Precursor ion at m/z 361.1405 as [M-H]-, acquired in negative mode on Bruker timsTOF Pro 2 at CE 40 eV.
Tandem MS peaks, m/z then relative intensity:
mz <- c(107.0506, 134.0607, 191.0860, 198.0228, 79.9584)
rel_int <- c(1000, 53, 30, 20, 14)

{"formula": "C16H24F2N2O3S", "precursor_ion": "C16H23F2N2O3S-", "fragments": "191.0860 C7H15N2O2S-, 134.0607 C8H8NO-, 107.0506 C7H7O-", "smiles": "C(CNS(=O)(=O)N(C)C1CCCCC1)c1ccccc1OC(F)F"}
